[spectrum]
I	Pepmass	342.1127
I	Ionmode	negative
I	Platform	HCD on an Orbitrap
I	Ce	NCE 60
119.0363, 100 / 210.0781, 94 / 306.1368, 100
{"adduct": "[M+Cl]-", "candidate_formulas": "C17H17N5O (0.0 ppm), C9H19ClFN9 (-1.0 ppm), C9H21N7O3S (+2.1 ppm), C12H17F4N5 (+4.2 ppm), C16H21NO5 (+4.3 ppm); 11 CHNOPSFCl formulas within 5 ppm", "formula": "C17H17N5O", "smiles": "O=C(Nc1cccc(-c2ccc3nncn3n2)c1)C1CCCC1"}
